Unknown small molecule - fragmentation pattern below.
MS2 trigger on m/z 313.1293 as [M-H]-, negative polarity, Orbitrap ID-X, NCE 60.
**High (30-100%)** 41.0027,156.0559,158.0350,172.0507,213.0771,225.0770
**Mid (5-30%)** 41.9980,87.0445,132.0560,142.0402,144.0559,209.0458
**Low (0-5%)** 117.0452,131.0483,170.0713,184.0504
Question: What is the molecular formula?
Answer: C16H18N4O3
Question: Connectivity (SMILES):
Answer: C(CC(=O)OCC)c1c(C)[nH]n(-c2nc3ccccc3[nH]2)c1=O
